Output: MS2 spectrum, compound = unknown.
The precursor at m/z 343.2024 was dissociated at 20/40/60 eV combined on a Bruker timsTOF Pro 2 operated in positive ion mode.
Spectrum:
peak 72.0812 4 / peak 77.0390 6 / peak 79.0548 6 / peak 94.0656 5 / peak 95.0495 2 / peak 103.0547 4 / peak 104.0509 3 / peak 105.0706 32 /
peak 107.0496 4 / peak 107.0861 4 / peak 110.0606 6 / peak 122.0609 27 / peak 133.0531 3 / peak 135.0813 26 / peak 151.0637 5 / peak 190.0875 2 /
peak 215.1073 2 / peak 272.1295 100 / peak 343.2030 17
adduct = [M+H]+
formula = C20H26N2O3
smiles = c1(C)c(C)cccc1OCC(=O)NCC(c1ccco1)N1CCCC1
